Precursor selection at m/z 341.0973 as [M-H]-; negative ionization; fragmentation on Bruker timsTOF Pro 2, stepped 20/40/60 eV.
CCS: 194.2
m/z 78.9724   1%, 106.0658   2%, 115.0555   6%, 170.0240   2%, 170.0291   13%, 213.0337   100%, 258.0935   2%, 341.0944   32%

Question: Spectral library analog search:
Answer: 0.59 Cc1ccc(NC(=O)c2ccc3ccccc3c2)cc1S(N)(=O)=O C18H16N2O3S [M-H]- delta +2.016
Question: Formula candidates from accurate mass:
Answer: C18H18N2O3S (+2.2 ppm), C11H12F6N6 (+5.3 ppm), C20H16F2O3 (-6.4 ppm), C14H22Cl2F2N2O (-9.2 ppm); 88 CHNOPSFCl formulas within 10 ppm
Question: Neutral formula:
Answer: C18H18N2O3S
Question: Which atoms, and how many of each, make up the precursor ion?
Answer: C18H17N2O3S-
Question: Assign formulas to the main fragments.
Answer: 213.0337 C8H9N2O3S-, 170.0291 C7H8NO2S-, 115.0555 C9H7-
Question: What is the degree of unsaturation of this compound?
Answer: 11
Question: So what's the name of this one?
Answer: N-{1H,1aH,6H,6aH-cyclopropa[a]inden-1-yl}-5-methyl-2-sulfamoylbenzamide
Question: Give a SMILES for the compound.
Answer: c12ccccc1CC1C(NC(=O)c3cc(C)ccc3S(N)(=O)=O)C21
